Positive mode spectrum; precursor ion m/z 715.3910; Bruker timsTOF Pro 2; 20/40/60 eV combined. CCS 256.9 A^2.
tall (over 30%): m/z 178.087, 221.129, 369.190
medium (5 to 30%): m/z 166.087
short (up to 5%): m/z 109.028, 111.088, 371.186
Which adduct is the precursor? [2M+Na]+. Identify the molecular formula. C18H26N4O3. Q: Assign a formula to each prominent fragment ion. 369.190 C18H26N4NaO3+; 221.129 C12H17N2O2+; 178.087 C10H12NO2+; 166.087 C9H12NO2+. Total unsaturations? 8. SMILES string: Cc1ccoc1C(=O)N1CCCN(Cc2noc(C(C)(C)C)n2)CC1.
